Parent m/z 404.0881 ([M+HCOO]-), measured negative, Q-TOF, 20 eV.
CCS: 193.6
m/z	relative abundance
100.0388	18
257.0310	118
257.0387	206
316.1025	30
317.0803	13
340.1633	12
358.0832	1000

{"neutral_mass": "359.0893", "candidate_formulas": "C15H13F4N3O3 (+1.7 ppm), C13H10FN9O3 (+2.3 ppm), C17H14FN3O5 (-5.2 ppm), C17H23Cl2NOS (+6.0 ppm); 110 CHNOPSFCl formulas within 10 ppm", "formula": "C15H13F4N3O3", "fragments": "358.0832 C15H12F4N3O3-", "groups": "amide, alcohol, benzene ring, pyrrolidine, trifluoromethyl, aryl fluoride", "smiles": "CC(=O)N1CC(O)CC1c1nc(-c2cc(F)ccc2C(F)(F)F)no1"}
